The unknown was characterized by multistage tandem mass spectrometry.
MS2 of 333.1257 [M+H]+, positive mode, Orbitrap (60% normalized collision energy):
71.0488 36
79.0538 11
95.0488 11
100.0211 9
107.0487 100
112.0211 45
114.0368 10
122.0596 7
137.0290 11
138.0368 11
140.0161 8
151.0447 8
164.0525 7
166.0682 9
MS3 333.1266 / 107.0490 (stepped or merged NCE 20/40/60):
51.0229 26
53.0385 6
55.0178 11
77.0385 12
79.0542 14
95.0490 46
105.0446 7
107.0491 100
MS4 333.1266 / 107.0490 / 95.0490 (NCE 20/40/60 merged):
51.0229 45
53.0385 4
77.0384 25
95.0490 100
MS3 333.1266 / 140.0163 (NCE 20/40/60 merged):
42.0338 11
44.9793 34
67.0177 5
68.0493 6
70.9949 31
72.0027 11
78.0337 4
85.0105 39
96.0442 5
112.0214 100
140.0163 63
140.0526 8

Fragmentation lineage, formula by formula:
C17H21N2O3S+, minus C10H14N2O2S gives C7H7O+, minus C gives C6H7O+
C17H21N2O3S+, minus C11H15NO2 gives C6H6NOS+
1. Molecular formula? C17H20N2O3S
2. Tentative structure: c1(O)cccc(CNC(=O)c2sc(C3CCCOC3)nc2C)c1
